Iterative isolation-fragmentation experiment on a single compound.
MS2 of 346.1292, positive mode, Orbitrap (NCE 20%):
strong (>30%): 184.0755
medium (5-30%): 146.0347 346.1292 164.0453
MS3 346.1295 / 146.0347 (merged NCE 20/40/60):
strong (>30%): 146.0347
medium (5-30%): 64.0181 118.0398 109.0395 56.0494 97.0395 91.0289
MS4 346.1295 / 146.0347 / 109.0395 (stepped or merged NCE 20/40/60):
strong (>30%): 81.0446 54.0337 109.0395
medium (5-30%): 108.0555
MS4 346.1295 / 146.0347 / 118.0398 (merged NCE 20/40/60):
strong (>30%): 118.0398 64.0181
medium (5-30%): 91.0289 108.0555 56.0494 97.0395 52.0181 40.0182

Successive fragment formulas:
C19H16N5O2+, minus C12H12N2O gives C7H4N3O+, minus CO gives C6H4N3+
Which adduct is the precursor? [M+H]+
Which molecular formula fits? C19H15N5O2
Identified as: N-[(2-PHENOXYPYRIDIN-3-YL)METHYL]PYRAZOLO[1,5-A]PYRIMIDINE-3-CARBOXAMIDE
What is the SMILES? O=C(NCc1cccnc1Oc1ccccc1)c1cnn2cccnc12
